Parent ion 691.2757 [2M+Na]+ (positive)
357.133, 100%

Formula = C19H18N4O2
Instrument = Bruker timsTOF Pro 2
Collision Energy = 20 eV
Ccs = 265.1
